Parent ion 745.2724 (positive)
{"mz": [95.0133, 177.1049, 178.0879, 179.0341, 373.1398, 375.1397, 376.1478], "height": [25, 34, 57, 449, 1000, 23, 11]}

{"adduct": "[2M+H]+", "formula": "C19H20N2O6", "smiles": "O=C(O)COc1cccc(C(=O)NC2CCN(C(=O)c3ccoc3)CC2)c1", "instrument": "Bruker timsTOF Pro 2", "collision_energy": "stepped 20/40/60 eV", "ccs": "260.3"}
